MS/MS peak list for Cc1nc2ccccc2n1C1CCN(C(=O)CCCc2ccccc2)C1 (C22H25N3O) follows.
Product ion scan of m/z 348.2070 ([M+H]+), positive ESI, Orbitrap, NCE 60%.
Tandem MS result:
above 30% of base peak: 70.065 [C4H8N+]	133.076 [C8H9N2+]
5-30%: 91.054 [C7H7+]	96.044 [C5H6NO+]	129.069 [C10H9+]	147.080 [C10H11O+]
below 5%: 68.049 [C4H6N+]	138.091 [C8H12NO+]
